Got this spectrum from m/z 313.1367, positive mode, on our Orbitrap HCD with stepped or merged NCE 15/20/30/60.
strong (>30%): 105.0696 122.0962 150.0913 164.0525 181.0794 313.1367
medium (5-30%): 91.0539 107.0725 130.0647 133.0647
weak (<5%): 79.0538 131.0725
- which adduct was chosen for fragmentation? [M+H]+
- Possible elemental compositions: C18H20N2OS (-0.7 ppm), C14H23ClF2O3 (-3.1 ppm), C15H21FN2O2S (-4.3 ppm); 18 CHNOPSFCl formulas within 5 ppm
- Which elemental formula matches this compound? C18H20N2OS
- What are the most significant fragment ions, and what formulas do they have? 181.0794 C9H13N2S+, 164.0525 C9H10NS+, 122.0962 C8H12N+, 105.0696 C8H9+, 91.0539 C7H7+
- Telltale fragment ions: 91.0539 = benzyl/tropylium
- Annotation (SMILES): Cc1cccc(NC(S)=NC(=O)CCc2ccccc2)c1C
